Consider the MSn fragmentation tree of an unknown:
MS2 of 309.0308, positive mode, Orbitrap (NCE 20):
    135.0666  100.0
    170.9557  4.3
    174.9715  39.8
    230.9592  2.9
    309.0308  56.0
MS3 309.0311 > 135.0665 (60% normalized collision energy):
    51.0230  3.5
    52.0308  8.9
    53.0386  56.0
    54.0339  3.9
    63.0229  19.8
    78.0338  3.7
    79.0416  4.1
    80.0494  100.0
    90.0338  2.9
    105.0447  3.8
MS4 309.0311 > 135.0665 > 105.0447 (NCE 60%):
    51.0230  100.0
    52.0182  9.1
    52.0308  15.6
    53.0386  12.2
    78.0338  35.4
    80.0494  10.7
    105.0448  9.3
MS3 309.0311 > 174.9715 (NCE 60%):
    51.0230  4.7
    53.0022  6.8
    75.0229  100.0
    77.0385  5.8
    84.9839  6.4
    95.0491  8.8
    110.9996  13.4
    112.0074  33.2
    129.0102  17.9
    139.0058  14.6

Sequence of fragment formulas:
C13H11Cl2N4O+ -(C7H4Cl2O)-> C6H7N4+ -(H2N2)-> C6H5N2+
C13H11Cl2N4O+ -(C6H6N4)-> C7H5Cl2O+
What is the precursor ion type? [M+H]+
Elemental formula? C13H10Cl2N4O
Assigned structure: Oc1c(Cl)cc(Cl)cc1CNc1ccc2n[nH]nc2c1
